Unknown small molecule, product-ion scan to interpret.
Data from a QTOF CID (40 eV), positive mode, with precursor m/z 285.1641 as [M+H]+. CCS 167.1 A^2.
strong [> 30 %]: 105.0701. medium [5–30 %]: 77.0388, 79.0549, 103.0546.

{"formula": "C14H24N2O2S", "name": "N-(1-amino-4-methylpentan-2-yl)-1-(2-methylphenyl)methanesulfonamide", "smiles": "Cc1ccccc1CS(=O)(=O)NC(CN)CC(C)C"}
